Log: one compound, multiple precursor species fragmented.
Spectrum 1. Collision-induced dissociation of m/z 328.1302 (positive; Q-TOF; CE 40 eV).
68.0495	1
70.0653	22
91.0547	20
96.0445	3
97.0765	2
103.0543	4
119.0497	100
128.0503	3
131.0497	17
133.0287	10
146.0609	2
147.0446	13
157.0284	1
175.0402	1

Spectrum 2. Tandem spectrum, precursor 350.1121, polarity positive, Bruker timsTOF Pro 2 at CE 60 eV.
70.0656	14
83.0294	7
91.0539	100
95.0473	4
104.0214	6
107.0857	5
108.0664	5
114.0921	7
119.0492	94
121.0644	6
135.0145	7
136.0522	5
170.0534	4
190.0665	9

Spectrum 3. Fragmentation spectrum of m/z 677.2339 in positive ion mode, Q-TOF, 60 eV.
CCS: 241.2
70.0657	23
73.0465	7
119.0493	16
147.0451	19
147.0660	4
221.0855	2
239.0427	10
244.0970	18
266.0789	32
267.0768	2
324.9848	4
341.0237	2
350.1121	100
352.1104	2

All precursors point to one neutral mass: 327.1229 from 328.1302 as [M+H]+; 327.1229 from 350.1121 as [M+Na]+; 327.1223 from 677.2339 as [2M+Na]+.
Question: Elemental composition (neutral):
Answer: C17H17N3O4
Question: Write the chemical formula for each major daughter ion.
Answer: from the [M+Na]+ precursor, 190.0665 C14H8N+; 119.0492 C8H7O+; 114.0921 C6H12NO+; 91.0539 C7H7+; 70.0656 C4H8N+
Question: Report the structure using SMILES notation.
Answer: Cc1nc(C2CCCN2C(=O)C2Cc3ccccc3C(=O)O2)no1
